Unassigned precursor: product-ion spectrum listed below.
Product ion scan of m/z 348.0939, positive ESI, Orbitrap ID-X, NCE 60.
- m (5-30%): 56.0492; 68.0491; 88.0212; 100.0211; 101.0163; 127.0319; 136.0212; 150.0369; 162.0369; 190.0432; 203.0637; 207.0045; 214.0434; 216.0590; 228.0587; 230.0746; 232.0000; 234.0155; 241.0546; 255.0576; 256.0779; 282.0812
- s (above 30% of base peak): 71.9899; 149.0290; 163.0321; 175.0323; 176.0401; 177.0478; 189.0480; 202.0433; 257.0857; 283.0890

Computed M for [M+H]+: 348.0939 - 1.0073 = 347.0866
Considering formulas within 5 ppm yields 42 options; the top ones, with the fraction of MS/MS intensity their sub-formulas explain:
C12H15F2N5O3S +0.7 ppm, 96%
C17H18ClN3OS +2.1 ppm, 95%
C15H17N5OS2 -2.4 ppm, 100%
C16H18N3O2PS +2.6 ppm, 95%
Of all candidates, C15H17N5OS2 explains the product ions best (-2.4 ppm, RDBE 10).
Peak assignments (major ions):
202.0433 C10H8N3S+, loss of C5H10N2OS
189.0480 C10H9N2S+, loss of C5H9N3OS
177.0478 C9H9N2S+, loss of C6H9N3OS
176.0401 C9H8N2S+, loss of C6H10N3OS
175.0323 C9H7N2S+, loss of C6H11N3OS
163.0321 C8H7N2S+, loss of C7H11N3OS
68.0491 C4H6N+, loss of C11H12N4OS2
Solution: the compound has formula C15H17N5OS2 and SMILES COCc1nsc(N2CCN(c3nc4ccccc4s3)CC2)n1.
